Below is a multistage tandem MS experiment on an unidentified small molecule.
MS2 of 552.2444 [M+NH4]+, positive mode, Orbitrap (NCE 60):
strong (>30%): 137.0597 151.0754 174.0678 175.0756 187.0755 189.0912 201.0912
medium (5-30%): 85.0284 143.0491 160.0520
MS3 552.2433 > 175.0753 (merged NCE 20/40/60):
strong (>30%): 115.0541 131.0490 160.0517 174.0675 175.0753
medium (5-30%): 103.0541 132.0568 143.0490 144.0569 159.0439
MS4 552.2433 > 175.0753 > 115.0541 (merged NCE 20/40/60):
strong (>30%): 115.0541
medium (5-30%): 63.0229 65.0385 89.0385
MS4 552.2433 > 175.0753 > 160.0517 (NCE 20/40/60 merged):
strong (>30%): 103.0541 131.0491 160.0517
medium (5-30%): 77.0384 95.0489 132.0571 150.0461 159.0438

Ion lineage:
C27H38NO11+ -(C16H27NO9)-> C11H11O2+ -(C2H4O2)-> C9H7+
C27H38NO11+ -(C16H27NO9)-> C11H11O2+ -(CH3)-> C10H8O2+
FORMULA	C27H34O11
NP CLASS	Shikimates and Phenylpropanoids / Lignans
NAME	Phillyrin
SMILES	COc1ccc(C2OCC3C(c4ccc(OC5OC(CO)C(O)C(O)C5O)c(OC)c4)OCC23)cc1OC
REPORTED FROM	Forsythia suspensa, Phillyrea latifolia and others
